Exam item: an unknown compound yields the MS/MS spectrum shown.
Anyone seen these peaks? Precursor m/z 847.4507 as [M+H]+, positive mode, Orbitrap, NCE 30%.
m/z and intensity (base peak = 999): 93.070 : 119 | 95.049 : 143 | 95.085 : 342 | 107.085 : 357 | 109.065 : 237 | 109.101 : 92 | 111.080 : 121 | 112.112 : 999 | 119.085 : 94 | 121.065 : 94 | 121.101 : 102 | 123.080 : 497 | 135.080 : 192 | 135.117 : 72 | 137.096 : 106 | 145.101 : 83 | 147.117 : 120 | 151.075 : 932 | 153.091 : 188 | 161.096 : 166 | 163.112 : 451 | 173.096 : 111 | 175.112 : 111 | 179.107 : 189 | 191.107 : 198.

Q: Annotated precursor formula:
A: C46H63N4O11+
Q: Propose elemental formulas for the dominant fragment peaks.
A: 112.112 C7H14N+; 107.085 C8H11+; 95.085 C7H11+
Q: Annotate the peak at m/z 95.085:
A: C7H11+
Q: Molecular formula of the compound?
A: C46H62N4O11
Q: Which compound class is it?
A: Phenylpropanoids and polyketides / Macrolactams
Q: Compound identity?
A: rifabutin
Q: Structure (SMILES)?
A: COC1C=COC2(C)Oc3c(C)c(O)c4c(O)c(c5c(c4c3C2=O)=NC2(CCN(CC(C)C)CC2)N=5)NC(=O)C(C)=CC=CC(C)C(O)C(C)C(O)C(C)C(OC(C)=O)C1C
